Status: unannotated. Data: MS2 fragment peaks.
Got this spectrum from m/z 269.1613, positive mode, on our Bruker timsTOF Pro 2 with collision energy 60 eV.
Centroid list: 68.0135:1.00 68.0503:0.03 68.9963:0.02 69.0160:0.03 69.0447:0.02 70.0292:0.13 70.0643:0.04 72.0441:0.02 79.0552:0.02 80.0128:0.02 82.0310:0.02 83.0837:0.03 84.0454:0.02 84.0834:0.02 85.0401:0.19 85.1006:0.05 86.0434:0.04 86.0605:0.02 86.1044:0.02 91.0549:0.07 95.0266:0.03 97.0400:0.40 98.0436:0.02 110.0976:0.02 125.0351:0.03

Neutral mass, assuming [M+H]+: 269.1613 - 1.0073 = 268.1540 Da.
Candidate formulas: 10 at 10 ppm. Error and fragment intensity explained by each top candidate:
C12H20N4O3 +1.8 ppm, 92%
C10H22F2N4S +2.6 ppm, 17%
C10H17FN8 -7.4 ppm, 89%
Checked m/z 125.0351 again - fits C5H5N2O2+ under C12H20N4O3, nothing fits under C10H17FN8.
Assigned: C12H20N4O3; ppm error +1.8; rings + double bonds 5.
What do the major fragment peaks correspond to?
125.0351 C5H5N2O2+, loss of C7H16N2O
85.1006 C6H13+, loss of C6H8N4O3
83.0837 C6H11+, loss of C6H10N4O3
70.0643 C4H8N+, loss of C8H13N3O3
70.0292 C3H4NO+, loss of C9H17N3O2
68.0135 C3H2NO+, loss of C9H19N3O2
Note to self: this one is COC(=O)c1cn(CC(=O)NC(C)C(C)(C)C)nn1, C12H20N4O3.
